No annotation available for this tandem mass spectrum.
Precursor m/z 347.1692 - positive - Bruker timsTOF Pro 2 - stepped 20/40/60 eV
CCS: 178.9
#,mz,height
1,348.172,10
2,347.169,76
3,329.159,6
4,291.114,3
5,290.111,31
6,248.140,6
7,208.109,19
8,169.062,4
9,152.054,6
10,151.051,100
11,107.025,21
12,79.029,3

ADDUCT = [M+H]+
NEUTRAL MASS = 346.1617
PRECURSOR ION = C15H22F3N4O2+
FRAGMENTS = 290.111 C12H15F3N3O2+; 151.051 C7H7N2O2+; 107.025 C5H3N2O+
FORMULA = C15H21F3N4O2
RDBE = 6
GROUPS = amide; tertiary amine; piperazine; imidazole; trifluoromethyl
SMILES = CC1CN(C(=O)c2cn3c(n2)COCC3)CC(C)N1CC(F)(F)F
